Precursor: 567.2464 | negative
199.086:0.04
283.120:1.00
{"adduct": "[2M-H]-", "formula": "C15H16N4O2", "fragments": "283.120 C15H15N4O2-; 199.086 C12H11N2O-", "smiles": "C1Cc2cc(NC(=O)c3cc(C)n[nH]3)ccc2N1C(C)=O", "instrument": "Bruker timsTOF Pro 2", "collision_energy": "40 eV", "ccs": "246.6"}
